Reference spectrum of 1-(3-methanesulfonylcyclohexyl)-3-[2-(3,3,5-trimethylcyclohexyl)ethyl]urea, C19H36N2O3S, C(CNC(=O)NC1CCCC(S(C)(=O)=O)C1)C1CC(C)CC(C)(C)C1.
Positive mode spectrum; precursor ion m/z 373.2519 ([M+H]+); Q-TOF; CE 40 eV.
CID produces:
m/z 69.0702, Int. 3
m/z 79.0541, Int. 6
m/z 81.0005, Int. 23
m/z 81.0698, Int. 69
m/z 83.0855, Int. 9
m/z 95.0857, Int. 2
m/z 97.1011, Int. 15
m/z 98.0970, Int. 31
m/z 161.0634, Int. 8
m/z 170.1907, Int. 26
m/z 178.0901, Int. 100
m/z 180.0871, Int. 7
m/z 213.1967, Int. 34
m/z 293.2586, Int. 30
m/z 373.2522, Int. 4
